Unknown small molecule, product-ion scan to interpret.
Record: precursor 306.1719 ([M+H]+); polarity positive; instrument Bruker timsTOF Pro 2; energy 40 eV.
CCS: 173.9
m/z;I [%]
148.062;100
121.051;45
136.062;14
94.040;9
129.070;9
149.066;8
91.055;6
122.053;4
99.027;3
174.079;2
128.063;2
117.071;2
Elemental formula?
C18H19N5
Substructures:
benzene ring
Identify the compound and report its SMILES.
c1ccc(C2N(c3nccn4cnnc34)CC23CCCC3)cc1
